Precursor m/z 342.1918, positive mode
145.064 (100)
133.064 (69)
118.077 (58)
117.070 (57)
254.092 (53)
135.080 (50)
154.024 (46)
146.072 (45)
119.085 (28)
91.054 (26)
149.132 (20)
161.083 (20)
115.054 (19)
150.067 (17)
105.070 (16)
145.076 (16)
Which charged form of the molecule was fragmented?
[M+H]+
Formula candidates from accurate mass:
C14H28FNO7 (-1.3 ppm), C13H23F4N5O (+1.9 ppm), C18H23N5O2 (-1.9 ppm), C9H25FN9O2P (-2.2 ppm); 16 CHNOPSFCl formulas within 5 ppm
Molecular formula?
C18H23N5O2
What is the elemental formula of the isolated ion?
C18H24N5O2+
Which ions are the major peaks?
254.092 C14H12N3O2+; 145.064 C10H9O+; 135.080 C9H11O+; 133.064 C9H9O+; 119.085 C9H11+; 118.077 C9H10+; 117.070 C9H9+; 91.054 C7H7+
Structure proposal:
CNCc1c(C)cc(C(=O)Nc2cn[nH]c2C(=O)NC2CC2)cc1C
MS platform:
Orbitrap ID-X
Energy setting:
NCE 60
